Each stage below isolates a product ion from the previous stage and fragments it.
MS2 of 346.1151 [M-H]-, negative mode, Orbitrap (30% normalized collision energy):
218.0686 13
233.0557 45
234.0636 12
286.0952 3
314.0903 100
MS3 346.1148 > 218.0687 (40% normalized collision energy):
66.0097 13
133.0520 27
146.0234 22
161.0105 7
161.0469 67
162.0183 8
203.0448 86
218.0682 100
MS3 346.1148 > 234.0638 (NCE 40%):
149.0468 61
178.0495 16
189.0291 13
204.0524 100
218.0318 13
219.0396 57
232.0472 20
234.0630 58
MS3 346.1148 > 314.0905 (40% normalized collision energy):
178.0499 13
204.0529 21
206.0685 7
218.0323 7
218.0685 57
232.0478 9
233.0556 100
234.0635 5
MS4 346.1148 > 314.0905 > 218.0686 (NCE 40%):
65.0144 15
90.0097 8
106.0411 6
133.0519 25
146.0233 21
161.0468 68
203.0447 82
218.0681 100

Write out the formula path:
C15H16N5O5- -(C6H8O3)-> C9H8N5O2-
C15H16N5O5- -(C6H8O2)-> C9H8N5O3-
C15H16N5O5- -(CH4O)-> C14H12N5O4- -(C5H4O2)-> C9H8N5O2-
{"formula": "C15H17N5O5", "smiles": "COC(=O)Cn1c(NCc2ccco2)nc2c1c(=O)n(C)c(=O)n2C"}
